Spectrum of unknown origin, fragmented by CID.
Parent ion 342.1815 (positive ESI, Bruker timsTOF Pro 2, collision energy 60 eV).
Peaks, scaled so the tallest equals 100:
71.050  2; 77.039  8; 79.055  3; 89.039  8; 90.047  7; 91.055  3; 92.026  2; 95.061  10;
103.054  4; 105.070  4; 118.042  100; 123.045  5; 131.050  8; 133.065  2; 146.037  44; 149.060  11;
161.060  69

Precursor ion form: [M+H]+
Neutral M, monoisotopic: 341.1739
Which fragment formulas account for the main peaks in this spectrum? 161.060 C10H9O2+; 149.060 C9H9O2+; 131.050 C9H7O+; 103.054 C8H7+; 95.061 C5H7N2+; 90.047 C7H6+; 89.039 C7H5+; 77.039 C6H5+
Which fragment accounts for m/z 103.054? C8H7+
Which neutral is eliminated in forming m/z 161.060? C9H15N3O
What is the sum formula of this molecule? C19H23N3O3
Common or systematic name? (2R,3S)-N-[(5-methoxy-1-benzofuran-2-yl)methyl]-2-(1-methyl-1H-pyrazol-4-yl)oxan-3-amine
Enter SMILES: COc1ccc2oc(CNC3CCCOC3c3cnn(C)c3)cc2c1
